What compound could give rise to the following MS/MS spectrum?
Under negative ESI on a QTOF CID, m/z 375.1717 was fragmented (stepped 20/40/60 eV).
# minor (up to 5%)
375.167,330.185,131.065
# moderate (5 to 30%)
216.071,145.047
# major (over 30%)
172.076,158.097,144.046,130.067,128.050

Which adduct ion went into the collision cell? [M-H]-. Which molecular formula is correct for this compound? C23H24N2O3. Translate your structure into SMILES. O=C(C1CCCN1C(=O)c1ccccc1O)N1CC2(CCC2)c2ccccc21.
